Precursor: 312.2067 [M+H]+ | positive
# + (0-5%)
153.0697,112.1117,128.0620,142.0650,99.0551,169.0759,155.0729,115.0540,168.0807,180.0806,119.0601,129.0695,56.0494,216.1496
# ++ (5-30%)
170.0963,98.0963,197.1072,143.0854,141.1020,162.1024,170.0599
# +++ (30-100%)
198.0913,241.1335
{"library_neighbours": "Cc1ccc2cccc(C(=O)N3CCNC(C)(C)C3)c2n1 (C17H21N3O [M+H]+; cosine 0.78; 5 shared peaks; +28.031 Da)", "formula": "C19H25N3O", "name": "1-ETHYL-4-PHENYL-N-[2-(PYRROLIDIN-1-YL)ETHYL]-1H-PYRROLE-2-CARBOXAMIDE", "smiles": "CCn1cc(-c2ccccc2)cc1C(=O)NCCN1CCCC1", "instrument": "Orbitrap ID-X", "collision_energy": "NCE 60"}
